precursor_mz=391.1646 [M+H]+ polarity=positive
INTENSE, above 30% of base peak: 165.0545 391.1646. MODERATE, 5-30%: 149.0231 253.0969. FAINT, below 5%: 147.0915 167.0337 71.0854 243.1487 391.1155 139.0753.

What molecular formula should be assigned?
C23H22N2O4
Parent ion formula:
C23H23N2O4+
Fragment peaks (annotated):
253.0969 C15H13N2O2+, 165.0545 C9H9O3+, 149.0231 C8H5O3+
How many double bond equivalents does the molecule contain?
14
Proposed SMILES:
COc1cccc(OC)c1C(=O)Nc1cccc(NC(=O)c2ccccc2C)c1
What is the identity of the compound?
2,6-dimethoxy-N-{3-[(2-methylbenzoyl)amino]phenyl}benzamide
Instrument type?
Orbitrap ID-X
CE:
NCE 20
